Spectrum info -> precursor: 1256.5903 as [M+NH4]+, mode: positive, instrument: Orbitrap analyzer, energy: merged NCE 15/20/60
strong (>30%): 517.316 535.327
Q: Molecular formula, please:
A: C57H90O29
Q: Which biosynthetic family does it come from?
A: Terpenoids / Triterpenoids / Oleanane triterpenoids
Q: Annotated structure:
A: CC1OC(OC2C(OC(=O)C34CCC(C)(C)CC3C3=CCC5C6(C)CC(O)C(OC7OC(CO)C(O)C(O)C7O)C(CO)(C(=O)O)C6CCC5(C)C3(C)CC4O)OCC(O)C2O)C(O)C(O)C1OC1OCC(O)C(OC2OCC(O)(CO)C2O)C1O
Q: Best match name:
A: Platyconic acid A
Q: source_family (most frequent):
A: Campanulaceae
